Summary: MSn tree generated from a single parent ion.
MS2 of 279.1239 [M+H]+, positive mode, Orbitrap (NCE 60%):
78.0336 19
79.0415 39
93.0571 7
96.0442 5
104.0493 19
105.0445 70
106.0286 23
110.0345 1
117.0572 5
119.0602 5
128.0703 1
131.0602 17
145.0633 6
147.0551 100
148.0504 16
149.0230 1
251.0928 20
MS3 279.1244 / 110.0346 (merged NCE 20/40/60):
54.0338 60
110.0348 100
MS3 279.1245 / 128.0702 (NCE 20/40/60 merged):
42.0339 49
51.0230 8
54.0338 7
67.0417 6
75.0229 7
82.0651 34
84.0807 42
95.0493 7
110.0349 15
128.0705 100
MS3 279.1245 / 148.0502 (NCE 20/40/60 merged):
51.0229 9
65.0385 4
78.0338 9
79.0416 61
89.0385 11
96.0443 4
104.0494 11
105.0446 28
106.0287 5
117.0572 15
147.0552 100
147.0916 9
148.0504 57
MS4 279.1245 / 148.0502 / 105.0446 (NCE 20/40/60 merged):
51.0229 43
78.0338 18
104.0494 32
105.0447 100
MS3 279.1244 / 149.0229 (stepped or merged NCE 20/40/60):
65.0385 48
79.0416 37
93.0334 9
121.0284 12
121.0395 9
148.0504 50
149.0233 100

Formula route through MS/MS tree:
C16H15N4O+, minus C9H9N gives C7H6N3O+, minus CHNO gives C6H5N2+
Which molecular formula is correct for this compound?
C16H14N4O
Identify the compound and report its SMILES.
c1cc(-c2nc(C3(c4ccncc4)CCC3)no2)ccn1
